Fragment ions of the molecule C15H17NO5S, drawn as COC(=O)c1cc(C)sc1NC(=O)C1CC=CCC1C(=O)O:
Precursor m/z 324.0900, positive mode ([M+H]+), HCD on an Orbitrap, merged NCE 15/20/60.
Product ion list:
large (over 30%): 79.0541 140.0164 172.0428
medium (5 to 30%): 81.0697 97.0647 112.0214 153.0547 165.9958 274.0538 306.0799
small (up to 5%): 78.0336 85.0105 107.0490 125.0600 218.0274 292.0642 324.0872
